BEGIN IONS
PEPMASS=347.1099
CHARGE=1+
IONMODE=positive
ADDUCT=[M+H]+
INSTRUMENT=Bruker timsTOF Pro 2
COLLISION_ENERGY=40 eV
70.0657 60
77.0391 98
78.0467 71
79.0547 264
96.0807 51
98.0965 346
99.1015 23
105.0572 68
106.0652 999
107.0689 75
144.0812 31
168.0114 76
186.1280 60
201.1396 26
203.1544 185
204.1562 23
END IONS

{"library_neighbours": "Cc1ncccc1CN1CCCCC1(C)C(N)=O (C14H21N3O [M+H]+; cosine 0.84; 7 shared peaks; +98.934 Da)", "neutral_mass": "346.1021", "formula": "C14H22N2O4S2", "fragments": "168.0114 C7H6NO2S+, 106.0652 C7H8N+, 98.0965 C6H12N+, 79.0547 C6H7+, 77.0391 C6H5+", "smiles": "CS(=O)(=O)Cc1cccc(NS(=O)(=O)N2CCCCCC2)c1"}
